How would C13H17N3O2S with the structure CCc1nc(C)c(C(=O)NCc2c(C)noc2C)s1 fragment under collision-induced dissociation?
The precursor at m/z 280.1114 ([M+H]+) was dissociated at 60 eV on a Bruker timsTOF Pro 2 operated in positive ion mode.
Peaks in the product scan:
faint: 100.0219 [C4H6NS+],126.0375 [C6H8NS+],138.0249 [C6H6N2S+],139.0090 [C6H5NOS+],154.0324 [C7H8NOS+],156.0353 [C6H8N2OS+],171.0590 [C7H11N2OS+] | moderate: 68.0501 [C4H6N+],70.9955,73.0112,128.0531 [C6H10NS+] | intense: 113.0296 [C5H7NS+]
CCS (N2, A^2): 172.4
